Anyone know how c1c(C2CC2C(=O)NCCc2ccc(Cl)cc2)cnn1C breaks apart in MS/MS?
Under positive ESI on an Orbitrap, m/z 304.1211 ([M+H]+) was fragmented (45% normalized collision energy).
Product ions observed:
| Peak | peak_mz | RA |
| :--- | :--- | :--- |
| 1 | 80.0491 | 14.9 |
| 2 | 94.0648 | 20.7 |
| 3 | 95.0601 | 3.8 |
| 4 | 103.0538 | 69.3 |
| 5 | 104.0491 | 4.3 |
| 6 | 108.0440 | 7.4 |
| 7 | 121.0756 | 60.2 |
| 8 | 122.0597 | 4.8 |
| 9 | 123.0914 | 3.9 |
| 10 | 139.0305 | 100.0 |
| 11 | 149.0706 | 25.4 |
